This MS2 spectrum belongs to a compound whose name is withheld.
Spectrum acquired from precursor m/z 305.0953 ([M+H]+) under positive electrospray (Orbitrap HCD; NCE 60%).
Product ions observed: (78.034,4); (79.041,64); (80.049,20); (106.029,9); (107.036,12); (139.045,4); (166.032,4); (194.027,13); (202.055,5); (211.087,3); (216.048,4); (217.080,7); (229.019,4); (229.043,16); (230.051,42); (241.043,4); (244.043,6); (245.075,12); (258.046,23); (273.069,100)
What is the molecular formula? C15H16N2O3S. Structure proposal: CCc1c(C)sc(NC(=O)c2ccncc2)c1C(=O)OC.
